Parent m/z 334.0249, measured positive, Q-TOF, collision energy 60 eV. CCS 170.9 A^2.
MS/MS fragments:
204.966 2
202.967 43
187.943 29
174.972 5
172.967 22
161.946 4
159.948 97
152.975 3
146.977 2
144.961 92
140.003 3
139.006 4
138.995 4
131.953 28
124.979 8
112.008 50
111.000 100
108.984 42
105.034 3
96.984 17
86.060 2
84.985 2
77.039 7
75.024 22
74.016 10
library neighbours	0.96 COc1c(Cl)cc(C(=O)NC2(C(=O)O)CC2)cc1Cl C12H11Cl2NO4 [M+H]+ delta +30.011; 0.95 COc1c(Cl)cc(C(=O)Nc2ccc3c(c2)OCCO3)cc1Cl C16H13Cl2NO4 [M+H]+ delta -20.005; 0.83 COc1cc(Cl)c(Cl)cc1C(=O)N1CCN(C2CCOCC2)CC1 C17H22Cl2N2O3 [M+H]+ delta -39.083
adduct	[M+H]+
candidate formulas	C13H13Cl2NO5 (+1.6 ppm), C17H7ClF3NO (+2.4 ppm), C15H4ClN7O (+3.1 ppm); 95 CHNOPSFCl formulas within 10 ppm
formula	C13H13Cl2NO5
diagnostic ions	77.039 = phenyl
smiles	COc1c(Cl)cc(C(=O)N2CCOCC2C(=O)O)cc1Cl
